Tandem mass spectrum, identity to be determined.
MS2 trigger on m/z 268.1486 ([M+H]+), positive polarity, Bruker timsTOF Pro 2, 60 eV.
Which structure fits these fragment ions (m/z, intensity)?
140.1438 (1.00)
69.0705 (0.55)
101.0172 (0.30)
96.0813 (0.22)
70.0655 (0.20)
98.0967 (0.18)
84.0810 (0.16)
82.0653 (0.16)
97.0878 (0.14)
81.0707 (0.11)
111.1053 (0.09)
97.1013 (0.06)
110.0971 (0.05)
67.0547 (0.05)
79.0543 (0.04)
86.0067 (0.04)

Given [M+H]+, one obtains M = 268.1486 - 1.0073 = 267.1413 Da.
Mass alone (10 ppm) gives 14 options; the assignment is C13H21N3OS, error +3.0 ppm, RDBE 5.
Annotated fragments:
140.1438 C9H18N+, loss of C4H4N2OS
101.0172 C3H5N2S+, loss of C10H17NO
98.0967 C6H12N+, loss of C7H10N2OS
96.0813 C6H10N+, loss of C7H12N2OS
84.0810 C5H10N+, loss of C8H12N2OS; tetrahydropyridinium (piperidine type)
70.0655 C4H8N+, loss of C9H14N2OS
69.0705 C5H9+, loss of C8H13N3OS
Identified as c1(NC(=O)CN2CCCC(C)(CC)C2)nccs1 (molecular formula C13H21N3OS).
